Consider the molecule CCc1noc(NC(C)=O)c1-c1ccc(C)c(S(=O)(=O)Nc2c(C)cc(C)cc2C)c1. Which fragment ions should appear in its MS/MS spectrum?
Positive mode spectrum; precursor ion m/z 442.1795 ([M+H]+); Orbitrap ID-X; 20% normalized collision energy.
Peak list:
134.0963 50 C9H12N+
135.1040 100 C9H13N+
183.0111 2
185.0834 4
202.1101 4 C12H14N2O+
203.1176 3 C12H15N2O+
319.1804 3
323.1757 2
383.1426 19 C21H23N2O3S+
399.1737 9
400.1689 32 C21H26N3O3S+
442.1790 6 C23H28N3O4S+
